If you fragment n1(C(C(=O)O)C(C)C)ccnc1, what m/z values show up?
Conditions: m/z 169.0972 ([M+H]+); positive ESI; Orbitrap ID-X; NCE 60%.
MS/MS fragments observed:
- s, over 30%: 69.0444 [C3H5N2+]
- m, 5 to 30%: 83.0600 [C4H7N2+],42.0337,59.0489 [C3H7O+],56.0492,41.0384 [C3H5+],109.0393 [C5H5N2O+],55.0540 [C4H7+],45.0333
- w, up to 5%: 127.0500 [C5H7N2O2+],43.0541 [C3H7+]
